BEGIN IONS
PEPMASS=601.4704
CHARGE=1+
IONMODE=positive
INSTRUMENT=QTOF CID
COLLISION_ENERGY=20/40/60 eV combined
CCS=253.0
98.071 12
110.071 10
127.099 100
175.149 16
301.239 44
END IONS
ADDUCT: [2M+H]+
FORMULA: C18H28N4
SMILES: Cc1nnc(CNC(C)(C)c2ccc(C(C)(C)C)cc2)n1C
NAME: [2-(4-tert-butylphenyl)propan-2-yl][(4,5-dimethyl-4H-1,2,4-triazol-3-yl)methyl]amine
